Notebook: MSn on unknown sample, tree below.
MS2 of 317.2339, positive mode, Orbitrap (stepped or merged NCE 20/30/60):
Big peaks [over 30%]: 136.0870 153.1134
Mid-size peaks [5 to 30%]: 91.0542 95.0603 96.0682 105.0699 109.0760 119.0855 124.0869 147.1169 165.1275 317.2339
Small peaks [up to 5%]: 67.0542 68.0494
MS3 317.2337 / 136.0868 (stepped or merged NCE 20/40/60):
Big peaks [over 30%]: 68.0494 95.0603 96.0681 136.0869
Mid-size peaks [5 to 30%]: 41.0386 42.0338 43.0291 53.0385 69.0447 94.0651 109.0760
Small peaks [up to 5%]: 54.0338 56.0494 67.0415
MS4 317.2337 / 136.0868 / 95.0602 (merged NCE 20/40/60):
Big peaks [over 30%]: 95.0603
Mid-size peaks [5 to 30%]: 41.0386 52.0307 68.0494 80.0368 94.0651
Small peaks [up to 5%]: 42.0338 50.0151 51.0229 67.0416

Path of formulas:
C18H29N4O+, minus C11H19NO gives C7H10N3+, minus C2H3N gives C5H7N2+
Question: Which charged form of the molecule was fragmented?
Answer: [M+H]+
Question: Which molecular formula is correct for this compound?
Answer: C18H28N4O
Question: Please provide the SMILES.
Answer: Cn1nc(C2CC2)nc1CNC1(CO)C2CC3CC(C2)CC1C3
